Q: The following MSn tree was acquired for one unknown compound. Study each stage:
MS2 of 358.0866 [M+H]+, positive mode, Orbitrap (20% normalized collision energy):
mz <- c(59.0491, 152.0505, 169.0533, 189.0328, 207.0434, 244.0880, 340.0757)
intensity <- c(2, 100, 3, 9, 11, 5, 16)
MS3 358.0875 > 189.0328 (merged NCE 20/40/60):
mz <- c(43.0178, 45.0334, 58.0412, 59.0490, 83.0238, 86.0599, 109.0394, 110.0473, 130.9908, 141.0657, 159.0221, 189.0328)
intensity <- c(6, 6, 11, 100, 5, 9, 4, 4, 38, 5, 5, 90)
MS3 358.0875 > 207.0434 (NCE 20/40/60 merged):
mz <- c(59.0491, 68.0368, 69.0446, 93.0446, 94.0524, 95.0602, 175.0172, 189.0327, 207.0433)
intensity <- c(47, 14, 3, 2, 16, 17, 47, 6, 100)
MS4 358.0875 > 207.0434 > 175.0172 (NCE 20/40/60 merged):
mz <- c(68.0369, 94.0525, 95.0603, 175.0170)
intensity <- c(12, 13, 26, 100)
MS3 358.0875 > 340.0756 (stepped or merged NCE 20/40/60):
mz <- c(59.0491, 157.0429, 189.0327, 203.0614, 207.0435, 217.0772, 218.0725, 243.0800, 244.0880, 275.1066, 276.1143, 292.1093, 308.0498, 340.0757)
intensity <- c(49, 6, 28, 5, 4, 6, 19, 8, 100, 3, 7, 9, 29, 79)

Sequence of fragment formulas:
C14H17FN3O5S+ -(C8H8FNO2)-> C6H9N2O3S+
C14H17FN3O5S+ -(H2O)-> C14H15FN3O4S+
Best-fit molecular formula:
C14H16FN3O5S
Structure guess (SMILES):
COCCn1cc(S(=O)(=O)Nc2c(F)ccc(C)c2C(=O)O)cn1
What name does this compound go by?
3-fluoro-2-[1-(2-methoxyethyl)-1H-pyrazole-4-sulfonamido]-6-methylbenzoic acid
